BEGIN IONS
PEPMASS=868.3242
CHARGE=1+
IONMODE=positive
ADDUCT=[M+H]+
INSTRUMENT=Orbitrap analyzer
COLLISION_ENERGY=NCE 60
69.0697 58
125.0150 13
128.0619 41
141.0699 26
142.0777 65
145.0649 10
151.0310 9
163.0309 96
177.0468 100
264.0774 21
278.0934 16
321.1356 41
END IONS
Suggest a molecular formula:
C45H50ClN7O7S
Structure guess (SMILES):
CC1(C)CCC(CN2CCN(c3ccc(C(=O)NS(=O)(=O)c4ccc(NCC5CCOCC5)c([N+](=O)[O-])c4)c(Oc4cnc5[nH]ccc5c4)c3)CC2)=C(c2ccc(Cl)cc2)C1
What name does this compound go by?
Venetoclax
